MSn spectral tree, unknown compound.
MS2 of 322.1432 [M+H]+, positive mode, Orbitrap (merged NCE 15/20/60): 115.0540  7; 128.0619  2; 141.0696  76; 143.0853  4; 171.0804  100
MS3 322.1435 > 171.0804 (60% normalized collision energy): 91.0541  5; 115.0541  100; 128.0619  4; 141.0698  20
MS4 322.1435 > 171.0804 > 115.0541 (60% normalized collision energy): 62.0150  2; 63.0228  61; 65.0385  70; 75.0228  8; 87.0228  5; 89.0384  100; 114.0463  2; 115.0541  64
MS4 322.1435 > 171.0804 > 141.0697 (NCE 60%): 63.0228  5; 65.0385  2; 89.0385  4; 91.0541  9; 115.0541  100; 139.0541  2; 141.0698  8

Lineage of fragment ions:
C20H20NO3+ -(C8H9NO2)-> C12H11O+ -(C3H4O)-> C9H7+
C20H20NO3+ -(C8H9NO2)-> C12H11O+ -(CH2O)-> C11H9+
1. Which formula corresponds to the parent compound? C20H19NO3
2. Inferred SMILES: c1ccc2c(CNCc3ccc4c(c3)OCO4)c(OC)ccc2c1
